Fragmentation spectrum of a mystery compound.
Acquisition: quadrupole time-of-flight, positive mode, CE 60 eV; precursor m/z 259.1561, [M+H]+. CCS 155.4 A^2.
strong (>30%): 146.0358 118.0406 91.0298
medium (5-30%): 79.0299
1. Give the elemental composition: C14H18N4O
2. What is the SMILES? CC(C)C1CCCN1C(=O)c1cnn2cccnc12
